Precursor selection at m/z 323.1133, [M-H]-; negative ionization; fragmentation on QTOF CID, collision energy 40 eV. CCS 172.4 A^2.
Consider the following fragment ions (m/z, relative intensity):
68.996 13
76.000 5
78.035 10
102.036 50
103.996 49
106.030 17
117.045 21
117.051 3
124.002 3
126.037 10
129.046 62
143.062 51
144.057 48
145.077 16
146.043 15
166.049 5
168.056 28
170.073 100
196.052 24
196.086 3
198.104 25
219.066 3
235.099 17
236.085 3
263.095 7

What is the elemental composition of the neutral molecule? C15H15F3N4O. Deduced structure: C(F)(F)(F)CNC(=O)C1CCCN1c1cnc2ccccc2n1.
